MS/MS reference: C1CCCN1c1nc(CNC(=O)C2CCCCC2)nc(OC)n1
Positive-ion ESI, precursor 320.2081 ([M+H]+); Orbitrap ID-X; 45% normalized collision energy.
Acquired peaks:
m/z & Int. \\
55.0542 & 14 \\
83.0854 & 49 \\
111.0916 & 5 \\
181.1084 & 3 \\
194.1162 & 32 \\
210.1349 & 100 \\
302.1977 & 10 \\
320.2080 & 3 \\
